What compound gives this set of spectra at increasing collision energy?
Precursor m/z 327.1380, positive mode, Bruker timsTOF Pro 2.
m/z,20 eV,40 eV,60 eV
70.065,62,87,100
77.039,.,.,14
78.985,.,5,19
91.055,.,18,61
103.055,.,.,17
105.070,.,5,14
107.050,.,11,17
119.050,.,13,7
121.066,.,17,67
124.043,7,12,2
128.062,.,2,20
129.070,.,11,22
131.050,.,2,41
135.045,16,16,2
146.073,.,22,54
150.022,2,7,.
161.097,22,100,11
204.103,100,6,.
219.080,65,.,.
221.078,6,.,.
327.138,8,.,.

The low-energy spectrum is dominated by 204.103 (C12H14NO2+), the high-energy spectrum by 70.065 (C4H8N+).
Adduct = [M+H]+
Fragments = 219.080 C8H15N2O3S+; 204.103 C12H14NO2+; 161.097 C11H13O+; 146.073 C10H10O+; 131.050 C9H7O+; 129.070 C10H9+; 128.062 C10H8+; 124.043 C3H10NO2S+
Formula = C15H22N2O4S
Smiles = c1cc(C2CCCN2C(=O)NCCS(C)(=O)=O)ccc1OC
